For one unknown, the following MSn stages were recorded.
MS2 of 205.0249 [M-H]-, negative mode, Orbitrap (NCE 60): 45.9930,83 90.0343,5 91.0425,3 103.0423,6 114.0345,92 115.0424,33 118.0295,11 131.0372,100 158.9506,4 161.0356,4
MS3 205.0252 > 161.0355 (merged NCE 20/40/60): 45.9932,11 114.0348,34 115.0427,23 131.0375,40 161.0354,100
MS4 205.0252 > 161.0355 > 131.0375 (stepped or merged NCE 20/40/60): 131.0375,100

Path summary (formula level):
C9H5N2O4- -(CO2)-> C8H5N2O2- -(NO)-> C8H5NO-
1. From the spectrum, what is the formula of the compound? C9H6N2O4
2. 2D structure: c1ccc([N+](=O)[O-])c2[nH]c(C(=O)O)cc12
3. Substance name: 7-Nitroindole-2-carboxylic acid
